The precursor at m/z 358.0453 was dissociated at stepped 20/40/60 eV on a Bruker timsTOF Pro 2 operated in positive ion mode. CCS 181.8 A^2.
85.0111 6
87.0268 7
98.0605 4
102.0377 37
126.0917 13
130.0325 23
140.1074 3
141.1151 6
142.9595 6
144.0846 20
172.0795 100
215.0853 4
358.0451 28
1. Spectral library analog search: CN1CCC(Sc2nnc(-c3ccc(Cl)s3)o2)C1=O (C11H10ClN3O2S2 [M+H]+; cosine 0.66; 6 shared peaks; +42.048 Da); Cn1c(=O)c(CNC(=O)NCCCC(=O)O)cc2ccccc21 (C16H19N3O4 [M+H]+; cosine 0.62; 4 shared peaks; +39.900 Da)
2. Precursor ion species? [M+H]+
3. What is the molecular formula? C14H16ClN3O2S2
4. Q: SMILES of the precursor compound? C1CCC(Sc2nnc(-c3ccc(Cl)s3)o2)C(=O)N1C(C)C
